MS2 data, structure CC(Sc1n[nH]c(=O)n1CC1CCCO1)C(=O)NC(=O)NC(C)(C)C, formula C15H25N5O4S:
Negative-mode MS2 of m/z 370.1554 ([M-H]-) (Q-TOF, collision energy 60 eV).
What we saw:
MEDIUM (5-30%): 127.993 / 199.048 / 71.979 / 72.986 / 200.053 / 157.046 / 157.042
LARGE (above 30% of base peak): 199.042
Collision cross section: 193.1
